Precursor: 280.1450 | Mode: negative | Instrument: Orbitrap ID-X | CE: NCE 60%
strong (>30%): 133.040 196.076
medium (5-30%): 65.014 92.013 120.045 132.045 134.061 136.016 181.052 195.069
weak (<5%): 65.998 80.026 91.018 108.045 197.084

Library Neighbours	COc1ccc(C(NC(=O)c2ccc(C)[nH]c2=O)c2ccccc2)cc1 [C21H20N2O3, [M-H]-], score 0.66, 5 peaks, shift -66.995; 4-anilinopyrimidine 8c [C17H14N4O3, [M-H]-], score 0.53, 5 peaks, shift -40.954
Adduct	[M-H]-
Candidate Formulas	C7H17F2N9O (-0.5 ppm), C17H19N3O (-1.9 ppm), C12H19F4N3 (+2.7 ppm), C9H21ClFN7 (-2.9 ppm), C10H16FN9 (+3.6 ppm); 6 CHNOPSFCl formulas within 5 ppm
Formula	C17H19N3O
Precursor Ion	C17H18N3O-
Fragments	196.076 C13H10NO-; 195.069 C13H9NO-; 181.052 C12H7NO-; 132.045 C8H6NO-; 120.045 C7H6NO-
Rdbe	10
Smiles	Cc1ccc(N(CC2=NCCN2)c2cccc(O)c2)cc1
Name	phentolamine
